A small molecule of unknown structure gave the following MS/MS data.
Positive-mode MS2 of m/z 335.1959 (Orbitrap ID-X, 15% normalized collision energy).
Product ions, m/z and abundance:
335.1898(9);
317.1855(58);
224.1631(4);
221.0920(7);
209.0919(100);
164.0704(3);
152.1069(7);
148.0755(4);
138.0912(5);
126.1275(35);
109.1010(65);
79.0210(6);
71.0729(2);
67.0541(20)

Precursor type [M+H]+; M(neutral) = 335.1959 - 1.0073 = 334.1886 Da.
12 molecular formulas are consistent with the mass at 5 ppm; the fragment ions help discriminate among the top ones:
C13H27ClN6O2 +0.7 ppm, 77%
C16H28F2N2OS -1.2 ppm, 96%
C18H26N2O4 -1.9 ppm, 97%
The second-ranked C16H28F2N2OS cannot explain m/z 164.0704, whereas C18H26N2O4 assigns it as C9H10NO2+.
Formula C18H26N2O4 matches the most product ion signal (-1.9 ppm, 7 rings plus double bonds).
Major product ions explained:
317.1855 C18H25N2O3+, loss of water (H2O)
209.0919 C10H13N2O3+, loss of C8H14O
126.1275 C8H16N+, loss of C10H11NO4
109.1010 C8H13+, loss of C10H14N2O4
67.0541 C5H7+, loss of C13H20N2O4
The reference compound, OC(CNC(=O)C(=O)Nc1cc(C)ccc1OC)C1CCCCC1, has the formula C18H26N2O4.
